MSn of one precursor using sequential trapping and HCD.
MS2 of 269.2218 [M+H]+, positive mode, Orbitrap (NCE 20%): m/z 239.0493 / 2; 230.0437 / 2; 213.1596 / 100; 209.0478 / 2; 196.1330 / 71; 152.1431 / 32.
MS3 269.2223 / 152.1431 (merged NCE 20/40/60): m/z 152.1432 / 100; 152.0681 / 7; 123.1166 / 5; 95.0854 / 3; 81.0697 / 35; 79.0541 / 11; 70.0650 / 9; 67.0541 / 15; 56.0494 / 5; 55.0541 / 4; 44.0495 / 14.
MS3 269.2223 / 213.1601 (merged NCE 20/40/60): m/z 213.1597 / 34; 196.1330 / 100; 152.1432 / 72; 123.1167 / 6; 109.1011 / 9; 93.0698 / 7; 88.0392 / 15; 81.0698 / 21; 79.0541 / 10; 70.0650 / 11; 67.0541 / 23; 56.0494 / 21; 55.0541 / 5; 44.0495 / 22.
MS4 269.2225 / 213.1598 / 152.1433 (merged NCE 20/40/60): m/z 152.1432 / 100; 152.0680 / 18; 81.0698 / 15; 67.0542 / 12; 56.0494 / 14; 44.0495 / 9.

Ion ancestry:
C15H29N2O2+, minus C5H11NO2 gives C10H18N+
C15H29N2O2+, minus C4H8 gives C11H21N2O2+, minus CH3NO2 gives C10H18N+
{"formula": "C15H28N2O2", "smiles": "CC(C)(C)OC(=O)N1CCC2(CCCCC2N)CC1"}
